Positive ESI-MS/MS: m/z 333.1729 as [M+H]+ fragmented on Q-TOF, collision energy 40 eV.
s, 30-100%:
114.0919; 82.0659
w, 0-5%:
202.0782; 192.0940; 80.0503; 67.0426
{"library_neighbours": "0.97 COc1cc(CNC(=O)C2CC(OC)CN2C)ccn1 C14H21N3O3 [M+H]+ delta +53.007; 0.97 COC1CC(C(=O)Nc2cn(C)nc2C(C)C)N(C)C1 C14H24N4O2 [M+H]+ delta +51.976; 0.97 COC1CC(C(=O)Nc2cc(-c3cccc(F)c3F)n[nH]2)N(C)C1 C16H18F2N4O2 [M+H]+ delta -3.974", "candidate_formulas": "C8H23F2N8O2P (+2.0 ppm), C17H21FN4O2 (+2.3 ppm), C22H21FN2 (-9.8 ppm); 42 CHNOPSFCl formulas within 10 ppm", "formula": "C17H21FN4O2", "smiles": "COC1CC(C(=O)Nc2cc(-c3cc(C)ccc3F)n[nH]2)N(C)C1", "name": "(2S,4S)-N-[3-(2-fluoro-5-methylphenyl)-1H-pyrazol-5-yl]-4-methoxy-1-methylpyrrolidine-2-carboxamide"}
